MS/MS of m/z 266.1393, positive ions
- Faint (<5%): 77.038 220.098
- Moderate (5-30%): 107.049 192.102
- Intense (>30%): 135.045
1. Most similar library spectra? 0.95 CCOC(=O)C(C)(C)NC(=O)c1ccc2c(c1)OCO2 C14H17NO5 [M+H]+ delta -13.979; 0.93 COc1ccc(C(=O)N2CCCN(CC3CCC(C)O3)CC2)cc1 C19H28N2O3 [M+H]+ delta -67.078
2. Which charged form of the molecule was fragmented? [M+H]+
3. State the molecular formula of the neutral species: C14H19NO4
4. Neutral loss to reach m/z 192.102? C3H6O2
5. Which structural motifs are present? ester; amide; methoxy; benzene ring
6. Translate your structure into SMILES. CCOC(=O)C(C)N(C)C(=O)c1cccc(OC)c1
7. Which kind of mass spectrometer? Bruker timsTOF Pro 2
8. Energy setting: 20 eV
9. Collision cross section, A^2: 160.2
